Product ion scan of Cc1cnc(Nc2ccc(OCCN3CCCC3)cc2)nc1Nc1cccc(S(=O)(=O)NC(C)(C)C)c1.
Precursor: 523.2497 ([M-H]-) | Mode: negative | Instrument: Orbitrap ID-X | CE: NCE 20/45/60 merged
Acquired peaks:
≤ 5 % at m/z 305.140.
5–30 % at m/z 290.116 132.032 410.128 [C20H20N5O3S-] 289.109 424.144 [C21H22N5O3S-].
> 30 % at m/z 523.247 [C27H35N6O3S-] 425.151.
